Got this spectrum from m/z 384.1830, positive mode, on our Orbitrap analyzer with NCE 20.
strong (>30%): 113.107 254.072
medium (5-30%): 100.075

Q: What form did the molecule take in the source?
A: [M+H]+
Q: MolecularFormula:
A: C20H22FN5O2
Q: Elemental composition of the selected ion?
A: C20H23FN5O2+
Q: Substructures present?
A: amide, benzene ring, pyrazole, aryl fluoride
Q: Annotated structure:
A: CNC(=O)CCCN(C)C(=O)c1cnn(-c2ccccc2F)c1-n1cccc1
